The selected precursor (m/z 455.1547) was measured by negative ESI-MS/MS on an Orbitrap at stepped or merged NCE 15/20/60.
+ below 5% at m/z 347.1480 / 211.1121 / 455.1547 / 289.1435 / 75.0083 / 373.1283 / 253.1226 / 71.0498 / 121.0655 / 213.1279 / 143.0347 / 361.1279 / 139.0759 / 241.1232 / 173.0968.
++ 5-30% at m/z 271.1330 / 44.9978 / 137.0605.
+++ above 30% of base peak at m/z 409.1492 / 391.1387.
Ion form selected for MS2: [M+HCOO]-. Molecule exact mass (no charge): 410.1577. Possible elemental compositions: C15H27ClN4O7 (-0.8 ppm), C20H26O9 (-2.9 ppm), C15H28FN4O4PS (+2.9 ppm); 78 CHNOPSFCl formulas within 5 ppm. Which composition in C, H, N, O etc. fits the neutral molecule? C20H26O9. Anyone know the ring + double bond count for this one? 8. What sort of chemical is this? Terpene lactones. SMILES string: CC1=CC(=O)C(O)C2(C)C1CC1OC(=O)C(O)C3(O)C4(C)OCC13C2C(O)C4O. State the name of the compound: Bruceine D.
